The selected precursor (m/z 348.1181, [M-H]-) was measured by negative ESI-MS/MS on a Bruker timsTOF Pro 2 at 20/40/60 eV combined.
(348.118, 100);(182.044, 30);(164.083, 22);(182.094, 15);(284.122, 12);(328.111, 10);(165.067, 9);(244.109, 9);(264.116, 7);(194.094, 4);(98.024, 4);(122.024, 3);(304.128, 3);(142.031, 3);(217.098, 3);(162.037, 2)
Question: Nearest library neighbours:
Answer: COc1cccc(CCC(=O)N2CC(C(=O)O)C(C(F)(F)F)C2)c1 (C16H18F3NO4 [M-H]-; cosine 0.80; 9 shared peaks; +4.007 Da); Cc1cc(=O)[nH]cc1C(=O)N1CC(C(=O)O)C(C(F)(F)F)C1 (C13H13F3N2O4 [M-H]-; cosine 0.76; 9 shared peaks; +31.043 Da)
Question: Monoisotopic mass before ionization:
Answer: 349.1249
Question: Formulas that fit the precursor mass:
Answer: C12H21ClFN7S (+0.6 ppm), C14H18F3N3O4 (+1.2 ppm), C8H19F3N7O3P (+4.2 ppm), C17H15N7O2 (-9.6 ppm); 75 CHNOPSFCl formulas within 10 ppm
Question: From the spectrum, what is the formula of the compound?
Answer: C14H18F3N3O4
Question: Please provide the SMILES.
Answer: CC(C)c1noc(CCC(=O)N2CC(C(=O)O)C(C(F)(F)F)C2)n1
